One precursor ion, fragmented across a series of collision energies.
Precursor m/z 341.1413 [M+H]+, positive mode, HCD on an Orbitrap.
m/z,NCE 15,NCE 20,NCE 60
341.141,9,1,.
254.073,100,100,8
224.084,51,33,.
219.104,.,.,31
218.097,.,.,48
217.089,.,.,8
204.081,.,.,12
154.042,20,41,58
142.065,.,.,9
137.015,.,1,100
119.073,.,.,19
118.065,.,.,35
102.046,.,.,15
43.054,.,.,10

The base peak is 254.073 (C16H13ClN+) when the collision energy is low and 137.015 (C8H6Cl+) when it is high.
{"fragments": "254.073 C16H13ClN+, 224.084 C12H15ClNO+, 219.104 C16H13N+, 218.097 C16H12N+, 204.081 C15H10N+, 154.042 C8H9ClN+, 137.015 C8H6Cl+, 119.073 C8H9N+", "formula": "C20H21ClN2O", "class": "Organoheterocyclic compounds > Indoles and derivatives > Indoles", "smiles": "CC(C)C(=O)NCC(c1ccccc1Cl)c1c[nH]c2ccccc12"}
